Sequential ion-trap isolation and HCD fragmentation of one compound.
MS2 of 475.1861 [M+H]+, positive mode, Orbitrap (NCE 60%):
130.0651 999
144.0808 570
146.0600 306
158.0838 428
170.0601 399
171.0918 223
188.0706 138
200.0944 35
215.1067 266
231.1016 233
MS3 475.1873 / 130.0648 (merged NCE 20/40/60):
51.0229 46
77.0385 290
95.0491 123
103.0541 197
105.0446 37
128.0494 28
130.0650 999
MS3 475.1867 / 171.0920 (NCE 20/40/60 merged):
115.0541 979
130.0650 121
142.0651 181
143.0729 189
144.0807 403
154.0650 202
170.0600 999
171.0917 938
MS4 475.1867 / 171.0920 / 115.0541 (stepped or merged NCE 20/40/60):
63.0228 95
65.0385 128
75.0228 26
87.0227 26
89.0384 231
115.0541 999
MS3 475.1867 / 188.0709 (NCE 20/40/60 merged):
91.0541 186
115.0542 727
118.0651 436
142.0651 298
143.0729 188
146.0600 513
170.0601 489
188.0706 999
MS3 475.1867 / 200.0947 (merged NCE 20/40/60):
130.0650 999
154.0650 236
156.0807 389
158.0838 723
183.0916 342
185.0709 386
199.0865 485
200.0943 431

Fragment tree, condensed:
C27H27N2O6+, minus C18H19NO6 gives C9H8N+
C27H27N2O6+, minus C16H16O6 gives C11H11N2+, minus C2H4N2 gives C9H7+
C27H27N2O6+, minus C16H17NO4 gives C11H10NO2+
C27H27N2O6+, minus C15H15O5 gives C12H12N2O+
1. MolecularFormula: C27H26N2O6
2. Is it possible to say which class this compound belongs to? Organic acids and derivatives > Carboxylic acids and derivatives
3. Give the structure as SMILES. Cc1c(OCC(=O)NC(Cc2c[nH]c3ccccc23)C(=O)O)ccc2c3c(c(=O)oc12)CCCC3
4. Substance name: EiM07-17243
